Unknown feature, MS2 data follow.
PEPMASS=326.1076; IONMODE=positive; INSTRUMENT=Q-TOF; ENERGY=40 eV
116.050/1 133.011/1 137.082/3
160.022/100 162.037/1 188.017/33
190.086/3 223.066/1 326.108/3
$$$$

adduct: [M+H]+
formula: C16H15N5OS
smiles: Cc1nnc2n1CCN(C(=O)c1cnc(-c3ccccc3)s1)C2
